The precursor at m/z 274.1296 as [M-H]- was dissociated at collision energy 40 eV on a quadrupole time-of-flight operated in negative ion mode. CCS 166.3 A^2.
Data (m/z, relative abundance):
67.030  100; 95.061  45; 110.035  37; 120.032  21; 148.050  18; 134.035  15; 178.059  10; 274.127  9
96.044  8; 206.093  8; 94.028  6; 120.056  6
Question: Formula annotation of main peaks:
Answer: 206.093 C10H12N3O2-; 178.059 C8H8N3O2-; 148.050 C7H6N3O-; 134.035 C6H4N3O-; 110.035 C4H4N3O-; 96.044 C5H6NO-; 95.061 C5H7N2-; 67.030 C3H3N2-
Question: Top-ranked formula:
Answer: C13H17N5O2
Question: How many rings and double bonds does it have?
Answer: 8
Question: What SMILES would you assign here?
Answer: O=C(NC1CCOC1c1cnn(CC)c1)c1cc[nH]n1
